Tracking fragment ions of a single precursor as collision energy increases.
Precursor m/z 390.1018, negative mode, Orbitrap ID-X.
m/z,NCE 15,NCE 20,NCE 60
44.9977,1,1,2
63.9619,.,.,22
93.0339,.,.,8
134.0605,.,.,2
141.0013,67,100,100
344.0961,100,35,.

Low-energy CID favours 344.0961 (C18H18NO4S-), whereas high-energy CID favours 141.0013 (C6H5O2S-).
What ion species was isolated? [M+HCOO]-
Annotated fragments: 344.0961 C18H18NO4S-; 141.0013 C6H5O2S-; 63.9619 O2S-
Which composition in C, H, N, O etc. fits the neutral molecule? C18H19NO4S
Structure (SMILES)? c1ccccc1S(=O)(=O)CCCC(=O)Nc1cccc(C(C)=O)c1
